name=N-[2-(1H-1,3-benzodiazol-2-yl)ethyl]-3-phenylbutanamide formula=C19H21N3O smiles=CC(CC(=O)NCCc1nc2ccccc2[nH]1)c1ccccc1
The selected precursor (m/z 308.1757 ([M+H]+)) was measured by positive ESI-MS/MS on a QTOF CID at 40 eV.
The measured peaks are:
{"Mz": [145.077, 133.077, 105.070, 162.104, 92.050],
 "y": [100, 24, 15, 11, 4],
 "ion": ["C9H9N2+", "C8H9N2+", "C8H9+", "C9H12N3+", "C6H6N+"]}
